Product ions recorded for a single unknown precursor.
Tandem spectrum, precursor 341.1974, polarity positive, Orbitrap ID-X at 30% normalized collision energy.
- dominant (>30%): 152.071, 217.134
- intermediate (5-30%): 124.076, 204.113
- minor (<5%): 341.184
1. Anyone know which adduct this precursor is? [M+H]+
2. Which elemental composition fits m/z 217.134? C13H17N2O+
3. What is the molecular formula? C19H24N4O2
4. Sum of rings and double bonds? 10
5. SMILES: Cc1cnc(C(=O)N2CCCCC2c2nnc(C3CCC3)o2)c(C)c1
